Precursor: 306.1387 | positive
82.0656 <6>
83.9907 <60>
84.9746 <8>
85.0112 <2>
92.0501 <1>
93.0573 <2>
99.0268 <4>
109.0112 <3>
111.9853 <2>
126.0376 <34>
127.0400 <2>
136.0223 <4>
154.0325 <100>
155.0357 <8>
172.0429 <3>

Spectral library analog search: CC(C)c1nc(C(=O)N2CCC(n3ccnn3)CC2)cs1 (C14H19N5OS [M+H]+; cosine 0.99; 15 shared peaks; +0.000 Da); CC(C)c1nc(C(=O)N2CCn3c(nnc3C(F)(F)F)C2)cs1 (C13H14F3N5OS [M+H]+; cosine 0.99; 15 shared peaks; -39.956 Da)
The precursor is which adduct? [M+H]+
State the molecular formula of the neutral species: C14H19N5OS
Which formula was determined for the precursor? C14H20N5OS+
Functional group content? amide; piperidine; thiazole
Resolved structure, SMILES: CC(C)c1nc(C(=O)N2CCCC(n3cncn3)C2)cs1
MS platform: Bruker timsTOF Pro 2
CE: 60 eV
Collision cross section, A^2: 171.0
